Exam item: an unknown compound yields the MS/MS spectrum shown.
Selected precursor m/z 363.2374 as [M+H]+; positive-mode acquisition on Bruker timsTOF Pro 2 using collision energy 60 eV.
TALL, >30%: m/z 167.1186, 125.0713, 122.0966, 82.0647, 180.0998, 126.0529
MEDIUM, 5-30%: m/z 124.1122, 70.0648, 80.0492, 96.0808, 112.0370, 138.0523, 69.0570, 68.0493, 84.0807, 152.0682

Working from [M+H]+: M = 363.2374 - 1.0073 = 362.2301 Da.
Taking C17H29F3N4O from the 23 candidates at 10 ppm (+2.1 ppm error, RDBE 4).
Fragments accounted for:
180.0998 C8H13F3N+, loss of C9H17N3O
167.1186 C9H15N2O+, loss of C8H15F3N2
125.0713 C6H9N2O+, loss of C11H21F3N2
122.0966 C8H12N+, loss of C9H18F3N3O
82.0647 C5H8N+, loss of C12H22F3N3O
Confirmed: O=C(NCC1CCN(CC(F)(F)F)CC1)NCC1CCN(C2CC2)C1 (C17H29F3N4O).
